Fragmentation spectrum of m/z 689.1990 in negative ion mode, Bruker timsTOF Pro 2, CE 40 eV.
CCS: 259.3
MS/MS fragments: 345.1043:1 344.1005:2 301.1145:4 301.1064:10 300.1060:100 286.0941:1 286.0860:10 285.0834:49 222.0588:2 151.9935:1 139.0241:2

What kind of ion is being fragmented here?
[2M-H]-
neutral_monoisotopic_mass:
345.1035
Identify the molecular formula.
C18H19NO4S
Major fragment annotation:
300.1060 C17H18NO2S-
Q: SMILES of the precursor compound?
CCC(NC(=O)c1ccc(S(C)=O)cc1)(C(=O)O)c1ccccc1
